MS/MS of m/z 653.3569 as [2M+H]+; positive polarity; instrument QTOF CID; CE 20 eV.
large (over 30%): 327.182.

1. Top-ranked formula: C18H22N4O2
